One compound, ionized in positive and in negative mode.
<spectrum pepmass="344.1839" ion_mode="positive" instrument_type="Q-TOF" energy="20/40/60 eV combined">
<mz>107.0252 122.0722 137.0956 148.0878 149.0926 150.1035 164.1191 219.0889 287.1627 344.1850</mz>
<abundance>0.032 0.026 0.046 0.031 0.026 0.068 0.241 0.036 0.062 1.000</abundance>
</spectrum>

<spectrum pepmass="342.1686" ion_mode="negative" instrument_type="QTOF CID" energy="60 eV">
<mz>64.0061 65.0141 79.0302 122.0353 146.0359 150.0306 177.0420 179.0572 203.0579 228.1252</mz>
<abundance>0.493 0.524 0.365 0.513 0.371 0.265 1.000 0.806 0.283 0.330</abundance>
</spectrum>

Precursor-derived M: 343.1766 from 344.1839 as [M+H]+; 343.1759 from 342.1686 as [M-H]-.
formula	C16H21N7O2
fragments	from the [M+H]+ precursor, 287.1627 C14H19N6O+, 219.0889 C10H11N4O2+, 164.1191 C9H14N3+, 150.1035 C8H12N3+, 107.0252 C5H3N2O+
smiles	CC(C)c1nnc2n1CC(Nc1c(C#N)c(=O)n(C)c(=O)n1C)CC2
